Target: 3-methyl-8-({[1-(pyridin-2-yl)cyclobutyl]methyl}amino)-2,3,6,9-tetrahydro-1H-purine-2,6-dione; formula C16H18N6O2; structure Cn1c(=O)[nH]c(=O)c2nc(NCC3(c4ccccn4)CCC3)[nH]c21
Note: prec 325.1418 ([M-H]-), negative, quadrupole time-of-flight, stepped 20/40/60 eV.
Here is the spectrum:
             m/z    INTENSITY [%]       Annotation
--------------------------------------------------
         93.0211                2
        121.0150                4          C4HN4O-
        136.0388                3
        158.0715                2
        165.0413                3        C6H5N4O2-
        179.0453               30        C6H5N5O2-
        192.0525               16        C7H6N5O2-
        254.1058                5
        281.0797                3       C13H9N6O2-
        282.0886                2      C13H10N6O2-
        297.1121               25      C14H13N6O2-
        325.1426              100      C16H17N6O2-
CCS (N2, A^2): 180.9
